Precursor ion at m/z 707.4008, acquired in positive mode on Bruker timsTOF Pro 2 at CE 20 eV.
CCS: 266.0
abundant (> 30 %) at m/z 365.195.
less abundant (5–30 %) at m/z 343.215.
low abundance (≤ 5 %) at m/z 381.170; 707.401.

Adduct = [2M+Na]+
Formula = C19H26N4O2
Precursor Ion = C38H52N8NaO4+
Rdbe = 9
